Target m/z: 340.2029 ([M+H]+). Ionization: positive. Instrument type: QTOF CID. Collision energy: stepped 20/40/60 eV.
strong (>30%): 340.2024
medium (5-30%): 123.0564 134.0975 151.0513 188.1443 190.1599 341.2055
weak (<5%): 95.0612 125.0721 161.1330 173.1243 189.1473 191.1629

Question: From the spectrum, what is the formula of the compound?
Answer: C20H25N3O2
Question: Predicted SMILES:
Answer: Cc1nc(C(=O)N2CCc3ccc(C(C)(C)C)cc3C2)c(=O)[nH]c1C
